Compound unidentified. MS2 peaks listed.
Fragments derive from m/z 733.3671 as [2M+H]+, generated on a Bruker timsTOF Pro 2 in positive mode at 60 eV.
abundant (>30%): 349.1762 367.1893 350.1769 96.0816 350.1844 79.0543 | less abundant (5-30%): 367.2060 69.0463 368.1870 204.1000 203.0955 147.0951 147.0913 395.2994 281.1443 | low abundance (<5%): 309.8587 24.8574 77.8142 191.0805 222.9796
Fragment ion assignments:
349.1762 C19H21N6O+; 147.0913 C9H11N2+; 96.0816 C6H10N+; 79.0543 C6H7+; 69.0463 C3H5N2+
Give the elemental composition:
C19H22N6O2
Which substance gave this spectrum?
rac-N-[(1R,2R)-2-hydroxy-4-[(1H-pyrazol-1-yl)methyl]cyclopentyl]-2-[4-(4H-1,2,4-triazol-4-yl)phenyl]acetamide
Structure, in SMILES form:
O=C(Cc1ccc(-n2cnnc2)cc1)NC1CC(Cn2cccn2)CC1O
